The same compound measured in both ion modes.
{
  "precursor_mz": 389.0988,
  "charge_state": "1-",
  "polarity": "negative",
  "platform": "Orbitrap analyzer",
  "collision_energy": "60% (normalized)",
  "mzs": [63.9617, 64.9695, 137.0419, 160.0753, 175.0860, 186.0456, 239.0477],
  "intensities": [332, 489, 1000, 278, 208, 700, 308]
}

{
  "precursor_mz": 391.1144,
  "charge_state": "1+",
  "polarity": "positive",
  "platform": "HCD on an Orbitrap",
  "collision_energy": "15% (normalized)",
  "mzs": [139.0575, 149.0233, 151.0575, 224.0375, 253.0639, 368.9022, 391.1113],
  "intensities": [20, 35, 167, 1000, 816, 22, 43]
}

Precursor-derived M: 390.1061 from 389.0988 as [M-H]-, 390.1071 from 391.1144 as [M+H]+.
1. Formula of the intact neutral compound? C19H22N2O3S2
2. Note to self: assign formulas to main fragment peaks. from the [M-H]- precursor, 186.0456 C7H10N2O2S-, 160.0753 C10H10NO-, 137.0419 C8H9S-, 64.9695 HO2S-, 63.9617 O2S-
3. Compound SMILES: O=C1CCCN1c1ccc(S(=O)(=O)NCc2csc3c2CCCC3)cc1
